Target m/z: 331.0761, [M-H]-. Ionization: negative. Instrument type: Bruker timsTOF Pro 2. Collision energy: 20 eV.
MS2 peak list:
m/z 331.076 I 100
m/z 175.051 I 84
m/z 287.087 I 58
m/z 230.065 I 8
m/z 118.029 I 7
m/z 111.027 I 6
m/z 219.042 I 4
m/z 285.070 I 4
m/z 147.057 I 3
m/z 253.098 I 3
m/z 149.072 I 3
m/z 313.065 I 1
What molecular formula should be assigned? C16H16N2O4S
Structural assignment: Cc1cc(C(=O)Nc2cccc(C(=O)NCC(=O)O)c2)sc1C
